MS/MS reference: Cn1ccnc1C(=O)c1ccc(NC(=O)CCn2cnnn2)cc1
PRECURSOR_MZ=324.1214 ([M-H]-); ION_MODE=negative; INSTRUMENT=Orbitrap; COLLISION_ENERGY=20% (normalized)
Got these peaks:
69.020   63 / 200.081   100 / 296.113   9 / 324.119   5
